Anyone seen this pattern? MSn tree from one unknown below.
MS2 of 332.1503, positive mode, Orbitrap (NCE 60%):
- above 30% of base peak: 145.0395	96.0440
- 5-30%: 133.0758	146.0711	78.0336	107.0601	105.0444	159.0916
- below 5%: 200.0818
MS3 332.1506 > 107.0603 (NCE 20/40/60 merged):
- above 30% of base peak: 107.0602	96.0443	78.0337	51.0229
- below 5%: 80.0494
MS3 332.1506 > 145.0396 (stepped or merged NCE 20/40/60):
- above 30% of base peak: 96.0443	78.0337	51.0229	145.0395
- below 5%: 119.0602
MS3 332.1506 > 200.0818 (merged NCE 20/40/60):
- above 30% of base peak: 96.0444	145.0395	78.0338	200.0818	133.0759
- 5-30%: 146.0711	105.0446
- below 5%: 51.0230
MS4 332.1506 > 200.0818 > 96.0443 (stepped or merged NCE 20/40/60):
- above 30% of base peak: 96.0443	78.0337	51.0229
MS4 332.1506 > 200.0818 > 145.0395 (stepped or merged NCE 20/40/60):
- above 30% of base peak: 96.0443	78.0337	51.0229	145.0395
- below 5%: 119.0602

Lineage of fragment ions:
C19H18N5O+ -(C11H13N3)-> C8H5N2O+
C19H18N5O+ -(C8H8N2)-> C11H10N3O+ -(C3H5N)-> C8H5N2O+
Adduct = [M+H]+
Formula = C19H17N5O
Smiles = Cc1nc2ccccc2n1C1CN(c2cc(=O)n3ccccc3n2)C1
